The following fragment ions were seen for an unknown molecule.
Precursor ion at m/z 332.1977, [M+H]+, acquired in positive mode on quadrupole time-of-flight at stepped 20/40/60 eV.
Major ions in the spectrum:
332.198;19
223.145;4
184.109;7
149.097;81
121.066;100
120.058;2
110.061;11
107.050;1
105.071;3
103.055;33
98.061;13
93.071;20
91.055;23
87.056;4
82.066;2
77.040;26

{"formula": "C18H25N3O3", "smiles": "c1cc(OCC)cc(C(C)NC(=O)N(C)Cc2c(C)noc2C)c1"}
